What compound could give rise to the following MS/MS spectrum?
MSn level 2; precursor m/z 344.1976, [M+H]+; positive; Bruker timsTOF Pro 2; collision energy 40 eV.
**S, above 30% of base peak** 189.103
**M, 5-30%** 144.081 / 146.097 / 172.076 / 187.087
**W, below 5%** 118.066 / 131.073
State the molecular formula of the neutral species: C19H25N3O3. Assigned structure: NC(=O)c1cccc2c1CCCN2CC(=O)N1CCOCC1C1CC1.
